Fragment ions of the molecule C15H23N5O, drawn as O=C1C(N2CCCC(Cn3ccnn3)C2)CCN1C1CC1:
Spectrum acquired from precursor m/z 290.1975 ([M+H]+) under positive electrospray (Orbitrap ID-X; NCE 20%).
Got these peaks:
{70.065, 2.9}[C4H8N+] {124.112, 6.6}[C8H14N+] {125.107, 4.3}[C7H13N2+] {139.123, 3.0}[C8H15N2+] {167.118, 25.2}[C9H15N2O+] {193.145, 23.6}[C10H17N4+] {205.134, 4.8}[C12H17N2O+] {207.149, 4.2}[C12H19N2O+] {219.149, 11.9}[C13H19N2O+] {221.165, 42.5}[C13H21N2O+] {262.193, 3.2} {290.198, 100.0}[C15H24N5O+]
